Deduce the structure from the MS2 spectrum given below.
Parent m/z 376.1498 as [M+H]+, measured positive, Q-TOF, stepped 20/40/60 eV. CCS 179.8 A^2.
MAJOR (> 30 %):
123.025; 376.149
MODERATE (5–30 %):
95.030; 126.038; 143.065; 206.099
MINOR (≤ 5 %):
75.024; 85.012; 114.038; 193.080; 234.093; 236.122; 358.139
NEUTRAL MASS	375.1417
PRECURSOR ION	C19H23FN3O2S+
FORMULA	C19H22FN3O2S
RDBE	10
SMILES	Cc1nc(CCNC(=O)C2CCN(C(=O)c3ccc(F)cc3)CC2)cs1
